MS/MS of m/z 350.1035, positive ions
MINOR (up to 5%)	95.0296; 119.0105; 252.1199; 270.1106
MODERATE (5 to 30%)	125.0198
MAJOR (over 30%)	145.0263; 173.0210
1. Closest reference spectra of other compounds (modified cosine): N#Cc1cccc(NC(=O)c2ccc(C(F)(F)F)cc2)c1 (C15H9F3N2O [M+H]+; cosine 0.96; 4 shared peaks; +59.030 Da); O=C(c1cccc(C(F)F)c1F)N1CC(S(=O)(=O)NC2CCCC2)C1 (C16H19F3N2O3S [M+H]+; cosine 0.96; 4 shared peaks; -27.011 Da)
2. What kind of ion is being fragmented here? [M+H]+
3. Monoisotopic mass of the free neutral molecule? 349.0959
4. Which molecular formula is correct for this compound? C15H18F3NO3S
5. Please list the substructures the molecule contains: amide; sulfone; benzene ring; piperidine; aryl fluoride
6. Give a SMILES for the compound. c1cc(C(F)F)cc(C(=O)N2CCC(CS(C)(=O)=O)CC2)c1F
7. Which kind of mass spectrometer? Bruker timsTOF Pro 2
8. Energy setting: 60 eV
9. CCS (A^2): 174.8
